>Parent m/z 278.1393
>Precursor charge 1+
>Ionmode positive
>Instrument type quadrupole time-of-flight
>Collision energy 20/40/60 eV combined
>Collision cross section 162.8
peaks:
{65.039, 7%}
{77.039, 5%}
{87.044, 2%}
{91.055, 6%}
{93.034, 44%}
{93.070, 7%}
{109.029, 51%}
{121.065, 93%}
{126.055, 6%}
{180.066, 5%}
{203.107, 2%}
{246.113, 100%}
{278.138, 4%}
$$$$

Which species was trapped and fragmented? [M+H]+
Give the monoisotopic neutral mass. 277.1314
Formulas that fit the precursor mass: C15H19NO4 (+2.2 ppm), C13H24FNS2 (-5.0 ppm), C13H16FN5O (-6.7 ppm), C10H19F4NO3 (+6.9 ppm), C8H16FN7O3 (+7.8 ppm); 16 CHNOPSFCl formulas within 10 ppm
MolecularFormula: C15H19NO4
Key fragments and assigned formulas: 246.113 C14H16NO3+, 121.065 C8H9O+, 109.029 C6H5O2+, 93.070 C7H9+, 93.034 C6H5O+
Translate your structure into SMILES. COC(=O)C1C2CCC(C2)C1NC(=O)c1ccc(C)o1
